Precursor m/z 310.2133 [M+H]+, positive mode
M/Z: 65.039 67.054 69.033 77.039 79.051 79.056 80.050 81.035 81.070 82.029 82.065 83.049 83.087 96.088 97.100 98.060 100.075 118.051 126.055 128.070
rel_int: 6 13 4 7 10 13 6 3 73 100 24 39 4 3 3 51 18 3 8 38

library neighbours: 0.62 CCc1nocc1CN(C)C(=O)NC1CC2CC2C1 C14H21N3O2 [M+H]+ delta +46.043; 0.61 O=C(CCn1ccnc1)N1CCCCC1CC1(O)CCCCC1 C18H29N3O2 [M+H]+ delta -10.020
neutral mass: 309.2052
formula: C16H27N3O3
precursor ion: C16H28N3O3+
fragments: 98.060 C5H8NO+, 82.029 C4H4NO+, 81.070 C6H9+
smiles: NC(=O)C1CCC(CNC(=O)NC2CC2C2CCCCC2)O1
instrument: Bruker timsTOF Pro 2
collision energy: 60 eV
ccs: 177.7
